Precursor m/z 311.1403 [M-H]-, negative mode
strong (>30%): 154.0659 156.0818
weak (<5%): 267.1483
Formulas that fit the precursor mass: C18H20N2O3 (+0.6 ppm), C13H23F3N2OS (-2.4 ppm), C10H24N4O5S (+2.7 ppm), C12H25ClN2O5 (+7.6 ppm); 38 CHNOPSFCl formulas within 10 ppm. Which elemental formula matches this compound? C18H20N2O3. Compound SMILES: C1CC(C)(C(=O)O)CN1C(=O)c1ccc(-c2ccccc2)n1C. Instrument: Bruker timsTOF Pro 2. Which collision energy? 40 eV. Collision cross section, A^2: 178.9.
